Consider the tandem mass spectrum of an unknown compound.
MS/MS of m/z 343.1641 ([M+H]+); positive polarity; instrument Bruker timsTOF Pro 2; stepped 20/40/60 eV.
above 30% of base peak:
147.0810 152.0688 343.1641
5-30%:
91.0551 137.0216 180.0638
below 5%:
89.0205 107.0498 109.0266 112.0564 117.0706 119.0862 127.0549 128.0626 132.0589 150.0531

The [M+H]+ assignment implies a neutral mass of 343.1641 - 1.0073 = 342.1568 Da.
Elemental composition C17H21F3N2O2 (+3.8 ppm, RDBE 7), picked from 54 formulas within 10 ppm.
Fragment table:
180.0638 C7H9F3NO+, loss of C10H13NO
152.0688 C6H9F3N+, loss of C11H13NO2
147.0810 C10H11O+, loss of C7H11F3N2O
137.0216 C5H4F3O+, loss of C12H18N2O
128.0626 C10H8+, loss of C7H14F3N2O2
Observed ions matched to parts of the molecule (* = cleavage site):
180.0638 *C(=O)C1CN(C)CC1C(F)(F)F
152.0688 *C1CN(C)CC1C(F)(F)F
147.0810 *CCc1ccc2c(c1)CCO2
The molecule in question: (3S,4S)-N-[2-(2,3-dihydro-1-benzofuran-5-yl)ethyl]-1-methyl-4-(trifluoromethyl)pyrrolidine-3-carboxamide (C17H21F3N2O2), SMILES CN1CC(C(=O)NCCc2ccc3c(c2)CCO3)C(C(F)(F)F)C1.
